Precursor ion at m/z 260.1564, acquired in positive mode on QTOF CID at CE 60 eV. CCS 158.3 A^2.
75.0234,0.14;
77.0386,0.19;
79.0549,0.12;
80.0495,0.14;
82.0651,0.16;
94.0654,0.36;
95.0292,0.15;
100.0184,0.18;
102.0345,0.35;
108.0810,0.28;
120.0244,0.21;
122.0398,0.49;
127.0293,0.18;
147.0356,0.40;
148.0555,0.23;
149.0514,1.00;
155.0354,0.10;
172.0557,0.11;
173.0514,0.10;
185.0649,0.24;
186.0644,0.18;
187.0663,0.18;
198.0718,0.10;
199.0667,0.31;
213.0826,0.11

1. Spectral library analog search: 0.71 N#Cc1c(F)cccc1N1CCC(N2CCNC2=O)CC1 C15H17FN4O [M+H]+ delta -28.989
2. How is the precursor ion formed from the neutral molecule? [M+H]+
3. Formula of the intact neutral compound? C15H18FN3
4. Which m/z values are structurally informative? 77.0386 = phenyl
5. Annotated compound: rac-2-[(3aR,7aR)-5-methyl-octahydro-1H-pyrrolo[3,4-c]pyridin-2-yl]-6-fluorobenzonitrile
6. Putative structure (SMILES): N#Cc1c(F)cccc1N1CC2CCN(C)CC2C1
